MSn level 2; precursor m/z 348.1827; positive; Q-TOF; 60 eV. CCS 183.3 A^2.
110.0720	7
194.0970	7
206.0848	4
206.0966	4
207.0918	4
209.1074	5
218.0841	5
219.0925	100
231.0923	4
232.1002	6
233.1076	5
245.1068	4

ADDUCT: [M+H]+
CANDIDATE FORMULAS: C17H30FNOS2 (+0.4 ppm), C20H21N5O (+2.3 ppm), C11H24F3N5O4 (-7.5 ppm), C18H31Cl2NO (-8.2 ppm), C13H26N5O4P (+9.2 ppm); 39 CHNOPSFCl formulas within 10 ppm
FORMULA: C20H21N5O
GROUPS: amide, aniline nitrogen, benzene ring
SMILES: O=C(CCCn1cncn1)Nc1ccccc1N1CCc2ccccc21
NAME: N-[2-(2,3-dihydro-1H-indol-1-yl)phenyl]-4-(1H-1,2,4-triazol-1-yl)butanamide
